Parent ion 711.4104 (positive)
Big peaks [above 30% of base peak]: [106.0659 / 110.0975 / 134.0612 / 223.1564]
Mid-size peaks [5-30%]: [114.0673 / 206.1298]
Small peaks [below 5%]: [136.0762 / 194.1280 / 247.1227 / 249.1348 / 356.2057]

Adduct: [2M+H]+
Formula: C19H25N5O2
Groups: amide; pyrrolidine
Smiles: CCn1c(C2C(C3CC3)CCN2C(=O)c2[nH]ccc2C2CC2)n[nH]c1=O
Instrument: Bruker timsTOF Pro 2
Collision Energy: 60 eV
Ccs: 252.2
